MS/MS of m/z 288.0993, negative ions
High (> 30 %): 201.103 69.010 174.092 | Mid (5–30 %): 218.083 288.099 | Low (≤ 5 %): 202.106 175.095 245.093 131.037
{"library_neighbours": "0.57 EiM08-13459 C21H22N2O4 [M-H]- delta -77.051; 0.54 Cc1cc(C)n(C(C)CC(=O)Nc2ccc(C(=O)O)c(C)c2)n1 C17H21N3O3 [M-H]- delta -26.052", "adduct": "[M-H]-", "formula": "C14H15N3O4", "name": "4-{[2-methyl-1-(1,2,4-oxadiazol-3-yl)propyl]carbamoyl}benzoic acid", "smiles": "CC(C)C(NC(=O)c1ccc(C(=O)O)cc1)c1ncon1", "instrument": "Bruker timsTOF Pro 2", "collision_energy": "stepped 20/40/60 eV", "ccs": "179.3"}
